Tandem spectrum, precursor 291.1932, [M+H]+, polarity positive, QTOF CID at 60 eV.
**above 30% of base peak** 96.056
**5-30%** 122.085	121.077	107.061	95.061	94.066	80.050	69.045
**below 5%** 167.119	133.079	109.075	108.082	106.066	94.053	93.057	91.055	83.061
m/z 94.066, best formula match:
C6H8N+
Write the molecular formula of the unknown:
C14H22N6O
DBE:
7
Substructures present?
secondary amine; pyrazole
Enter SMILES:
Cn1ncc(CNCC2CCCOC2c2ccnn2C)n1
Putative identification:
{[(2R,3S)-2-(1-methyl-1H-pyrazol-5-yl)oxan-3-yl]methyl}[(2-methyl-2H-1,2,3-triazol-4-yl)methyl]amine
